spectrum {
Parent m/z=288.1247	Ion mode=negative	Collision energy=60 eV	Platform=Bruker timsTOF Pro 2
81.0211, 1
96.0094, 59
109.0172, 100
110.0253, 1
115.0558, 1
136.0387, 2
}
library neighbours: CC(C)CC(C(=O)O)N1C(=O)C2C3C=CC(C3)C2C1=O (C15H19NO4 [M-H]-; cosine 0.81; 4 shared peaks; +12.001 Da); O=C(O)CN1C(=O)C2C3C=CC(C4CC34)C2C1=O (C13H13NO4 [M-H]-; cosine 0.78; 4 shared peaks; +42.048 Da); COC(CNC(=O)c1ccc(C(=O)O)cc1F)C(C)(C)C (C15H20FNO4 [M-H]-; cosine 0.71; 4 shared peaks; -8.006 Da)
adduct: [M-H]-
candidate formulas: C16H19NO4 (+2.0 ppm), C13H20FNO5 (-2.0 ppm), C11H20ClN5O2 (+4.9 ppm), C11H19F4NO3 (+6.5 ppm); 22 CHNOPSFCl formulas within 10 ppm
formula: C16H19NO4
fragments: 109.0172 C5H3NO2-; 96.0094 C4H2NO2-
rdbe: 8
smiles: CC(C)C(C(=O)O)N1C(=O)C2C3C=CC(C4CC34)C2C1=O
